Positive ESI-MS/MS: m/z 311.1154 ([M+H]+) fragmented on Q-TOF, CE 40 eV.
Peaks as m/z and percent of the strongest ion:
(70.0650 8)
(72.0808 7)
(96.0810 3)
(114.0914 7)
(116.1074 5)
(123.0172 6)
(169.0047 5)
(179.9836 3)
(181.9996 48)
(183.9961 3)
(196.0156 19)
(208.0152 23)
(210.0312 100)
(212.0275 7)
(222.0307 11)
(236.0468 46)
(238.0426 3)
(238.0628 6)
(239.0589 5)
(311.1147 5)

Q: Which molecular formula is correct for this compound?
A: C11H17F3N4OS
Q: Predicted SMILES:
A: OCCCN1CCCN(c2nnc(C(F)(F)F)s2)CC1
Q: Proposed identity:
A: 3-{4-[5-(trifluoromethyl)-1,3,4-thiadiazol-2-yl]-1,4-diazepan-1-yl}propan-1-ol
